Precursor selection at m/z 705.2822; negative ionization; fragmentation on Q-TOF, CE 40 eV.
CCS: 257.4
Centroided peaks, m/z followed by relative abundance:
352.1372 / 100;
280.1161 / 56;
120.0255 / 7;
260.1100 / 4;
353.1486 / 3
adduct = [2M-H]-
neutral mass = 353.1439
formula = C18H21F2NO4
precursor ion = C36H41F4N2O8-
groups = carboxylic acid, amide, benzene ring, aryl fluoride
name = 3-{N-[(2,3-difluorophenyl)methyl]-1-{6-oxaspiro[2.5]octan-1-yl}formamido}propanoic acid
smiles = O=C(O)CCN(Cc1cccc(F)c1F)C(=O)C1CC12CCOCC2
